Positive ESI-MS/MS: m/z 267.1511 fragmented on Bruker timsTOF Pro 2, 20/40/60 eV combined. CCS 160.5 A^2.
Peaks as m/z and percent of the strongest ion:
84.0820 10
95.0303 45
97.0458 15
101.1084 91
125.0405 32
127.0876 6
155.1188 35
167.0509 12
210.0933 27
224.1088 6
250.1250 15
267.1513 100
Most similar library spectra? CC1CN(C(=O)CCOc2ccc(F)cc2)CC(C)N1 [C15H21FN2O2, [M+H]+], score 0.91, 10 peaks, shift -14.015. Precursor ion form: [M+H]+. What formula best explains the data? C14H19FN2O2. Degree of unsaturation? 6. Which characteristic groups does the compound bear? amide; secondary amine; benzene ring; piperazine; aryl fluoride. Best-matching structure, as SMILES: CC1CN(C(=O)CCOc2ccc(F)cc2)CCN1.
